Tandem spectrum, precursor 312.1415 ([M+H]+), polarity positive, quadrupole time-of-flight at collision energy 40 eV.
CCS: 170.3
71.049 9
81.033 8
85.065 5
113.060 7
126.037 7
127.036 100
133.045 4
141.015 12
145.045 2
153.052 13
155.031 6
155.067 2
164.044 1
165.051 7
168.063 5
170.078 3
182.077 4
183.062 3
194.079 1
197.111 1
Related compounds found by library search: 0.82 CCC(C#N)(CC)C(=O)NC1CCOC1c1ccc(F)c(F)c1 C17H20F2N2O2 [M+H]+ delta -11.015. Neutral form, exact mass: 311.1333. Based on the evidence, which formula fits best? C16H19F2NO3. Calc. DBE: 7. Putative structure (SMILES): COC(=O)C(NC1CCOC1c1ccc(F)c(F)c1)C1CC1.
